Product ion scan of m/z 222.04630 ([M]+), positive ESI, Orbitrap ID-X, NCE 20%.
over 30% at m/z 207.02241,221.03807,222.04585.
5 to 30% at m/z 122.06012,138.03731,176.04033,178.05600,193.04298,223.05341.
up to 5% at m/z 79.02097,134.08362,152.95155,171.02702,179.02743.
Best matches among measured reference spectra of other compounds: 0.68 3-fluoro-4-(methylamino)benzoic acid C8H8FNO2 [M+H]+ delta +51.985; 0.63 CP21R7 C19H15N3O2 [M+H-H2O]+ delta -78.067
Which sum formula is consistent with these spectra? C10H10N2O2S
Determine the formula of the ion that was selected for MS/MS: C10H10N2O2S+
What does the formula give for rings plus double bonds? 7
Annotated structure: Cc1ccc(-c2nc(C(=O)O)cs2)n1C
What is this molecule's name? 2-(1,5-dimethyl-1H-pyrrol-2-yl)-1,3-thiazole-4-carboxylic acid
